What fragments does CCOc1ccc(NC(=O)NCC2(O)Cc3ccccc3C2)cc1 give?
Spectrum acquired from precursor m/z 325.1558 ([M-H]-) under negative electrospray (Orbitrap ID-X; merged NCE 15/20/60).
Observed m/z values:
**intense (> 30 %)** 188.0707, 41.9980
**moderate (5–30 %)** 107.0370
**faint (≤ 5 %)** 325.1545, 162.0915
